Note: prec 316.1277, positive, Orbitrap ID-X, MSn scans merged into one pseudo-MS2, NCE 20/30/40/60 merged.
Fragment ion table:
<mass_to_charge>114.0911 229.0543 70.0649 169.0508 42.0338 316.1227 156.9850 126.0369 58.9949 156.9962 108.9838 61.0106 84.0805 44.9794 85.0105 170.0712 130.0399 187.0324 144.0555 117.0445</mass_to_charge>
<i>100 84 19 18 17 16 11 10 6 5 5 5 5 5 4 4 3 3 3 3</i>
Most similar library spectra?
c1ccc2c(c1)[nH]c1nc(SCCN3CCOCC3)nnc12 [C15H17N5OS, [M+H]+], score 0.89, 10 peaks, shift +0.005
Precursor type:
[M+H]+
Mass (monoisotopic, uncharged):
315.1195
Formulas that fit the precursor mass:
C11H17F4N3O3 (-0.6 ppm), C10H18N7O3P (-1.4 ppm), C15H20F2NO2P (+1.4 ppm), C9H22N3O7P (+2.8 ppm), C14H16F3N3O2 (+3.1 ppm); 22 CHNOPSFCl formulas within 5 ppm
From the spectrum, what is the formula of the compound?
C14H16F3N3O2
Do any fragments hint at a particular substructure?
70.0649 = pyrrolinium (proline/pyrrolidine immonium)
Can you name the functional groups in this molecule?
amide; secondary amine; benzene ring; pyrrolidine; trifluoromethyl
Suggested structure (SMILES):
O=C(CNC(=O)c1cccc(C(F)(F)F)c1)NC1CCNC1
